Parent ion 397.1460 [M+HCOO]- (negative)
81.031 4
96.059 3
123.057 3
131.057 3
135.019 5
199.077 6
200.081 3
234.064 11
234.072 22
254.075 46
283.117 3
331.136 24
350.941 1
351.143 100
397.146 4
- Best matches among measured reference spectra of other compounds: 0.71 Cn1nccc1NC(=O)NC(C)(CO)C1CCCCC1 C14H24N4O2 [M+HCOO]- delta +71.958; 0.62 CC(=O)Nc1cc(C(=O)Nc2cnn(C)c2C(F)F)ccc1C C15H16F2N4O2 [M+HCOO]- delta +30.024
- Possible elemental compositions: C15H21FN6OS (-1.0 ppm), C17H24F4OS (-1.7 ppm), C17H25ClN4S (-3.0 ppm), C14H25F5O2S (-5.0 ppm), C14H22F2N2O6 (+9.1 ppm); 66 CHNOPSFCl formulas within 10 ppm
- Molecular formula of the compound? C15H21FN6OS
- Precursor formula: C16H22FN6O3S-
- For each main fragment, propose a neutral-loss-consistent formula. 351.143 C15H20FN6OS-
- Proposed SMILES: Cc1nc(CN2CC(F)CC2CNC(=O)Nc2cnn(C)c2)cs1
- Which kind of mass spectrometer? Bruker timsTOF Pro 2
- Energy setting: 20/40/60 eV combined
- CCS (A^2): 196.6
